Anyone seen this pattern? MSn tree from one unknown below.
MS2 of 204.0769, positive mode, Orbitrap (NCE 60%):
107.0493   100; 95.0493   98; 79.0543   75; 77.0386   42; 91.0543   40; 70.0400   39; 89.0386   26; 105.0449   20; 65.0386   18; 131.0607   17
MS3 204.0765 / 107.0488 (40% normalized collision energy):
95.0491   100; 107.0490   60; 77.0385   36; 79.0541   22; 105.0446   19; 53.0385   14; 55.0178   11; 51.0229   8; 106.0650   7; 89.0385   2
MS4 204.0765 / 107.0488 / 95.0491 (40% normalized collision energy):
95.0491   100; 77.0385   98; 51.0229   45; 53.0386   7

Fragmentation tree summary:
C10H10N3O2+, minus C3H3N3O gives C7H7O+, minus C gives C6H7O+
- State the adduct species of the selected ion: [M+H]+
- Best-fit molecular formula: C10H9N3O2
- Structure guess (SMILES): Cc1cc(C(=O)O)ccc1-n1cncn1
